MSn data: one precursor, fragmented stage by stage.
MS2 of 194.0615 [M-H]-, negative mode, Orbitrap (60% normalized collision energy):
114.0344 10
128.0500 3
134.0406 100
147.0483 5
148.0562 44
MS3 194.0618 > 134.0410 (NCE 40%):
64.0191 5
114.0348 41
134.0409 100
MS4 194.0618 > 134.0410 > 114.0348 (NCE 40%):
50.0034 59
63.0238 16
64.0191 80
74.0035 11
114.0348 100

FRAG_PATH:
C10H9FNO2- -(C2H4O2)-> C8H5FN- -(FH)-> C8H4N-
Q: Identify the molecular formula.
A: C10H10FNO2
Q: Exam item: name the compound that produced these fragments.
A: 6-fluoro-1,2,3,4-tetrahydroquinoline-3-carboxylic acid
Q: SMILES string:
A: O=C(O)C1CNc2ccc(F)cc2C1
